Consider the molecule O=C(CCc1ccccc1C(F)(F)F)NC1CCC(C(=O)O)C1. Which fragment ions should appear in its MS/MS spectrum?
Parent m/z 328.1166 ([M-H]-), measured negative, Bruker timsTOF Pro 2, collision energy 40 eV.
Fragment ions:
strong (>30%): 133.0457 [C9H6F-] 128.0714 [C6H10NO2-]
medium (5-30%): 145.0261 [C7H4F3-]
weak (<5%): 224.1077 [C15H14NO-] 155.0376 113.0394 [C9H5-] 110.0610 [C6H8NO-]
Ion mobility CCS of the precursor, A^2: 247.5
